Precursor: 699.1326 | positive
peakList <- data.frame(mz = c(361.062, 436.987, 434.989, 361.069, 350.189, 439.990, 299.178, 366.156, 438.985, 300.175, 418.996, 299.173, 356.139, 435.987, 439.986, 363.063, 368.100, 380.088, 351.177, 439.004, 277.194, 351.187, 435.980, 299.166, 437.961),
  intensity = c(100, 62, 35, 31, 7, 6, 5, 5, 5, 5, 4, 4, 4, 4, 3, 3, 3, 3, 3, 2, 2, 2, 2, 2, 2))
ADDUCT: [2M+Na]+
NEUTRAL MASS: 338.0725
FORMULA: C18H14N2O3S
PRECURSOR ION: C36H28N4NaO6S2+
INSTRUMENT: Bruker timsTOF Pro 2
COLLISION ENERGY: 20 eV
CCS: 255.8
